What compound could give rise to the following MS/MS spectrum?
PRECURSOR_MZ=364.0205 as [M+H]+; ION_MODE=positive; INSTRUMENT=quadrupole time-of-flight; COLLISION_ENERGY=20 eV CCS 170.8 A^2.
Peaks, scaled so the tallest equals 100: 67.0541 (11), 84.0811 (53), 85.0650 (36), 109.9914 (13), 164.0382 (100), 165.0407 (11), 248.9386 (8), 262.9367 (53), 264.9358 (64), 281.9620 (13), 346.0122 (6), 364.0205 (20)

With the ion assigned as [M+H]+, the free molecule has mass 364.0205 - 1.0073 = 363.0132.
The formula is C13H18BrNO4S (-2.1 ppm, RDBE 5).
Taking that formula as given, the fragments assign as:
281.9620 C11H9BrNOS+, loss of C2H10O3
262.9367 C8H8BrO3S+, loss of C5H11NO
164.0382 C5H10NO3S+, loss of C8H9BrO
85.0650 C5H9O+, loss of C8H10BrNO3S
84.0811 C5H10N+, loss of C8H9BrO4S
The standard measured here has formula C13H18BrNO4S and structure COc1cc(C)c(Br)cc1S(=O)(=O)NCC1CCCO1.
